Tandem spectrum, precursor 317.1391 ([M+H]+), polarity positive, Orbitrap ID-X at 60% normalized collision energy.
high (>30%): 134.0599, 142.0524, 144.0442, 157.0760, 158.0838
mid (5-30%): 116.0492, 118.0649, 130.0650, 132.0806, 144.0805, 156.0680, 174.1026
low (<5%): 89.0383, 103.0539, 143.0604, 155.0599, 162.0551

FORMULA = C19H16N4O
NAME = 1h-indole-7-carboxylic acid,[(1-methyl-1h-indol-3-yl)methylene]hydrazide
SMILES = Cn1cc(C=NNC(=O)c2cccc3cc[nH]c23)c2ccccc21
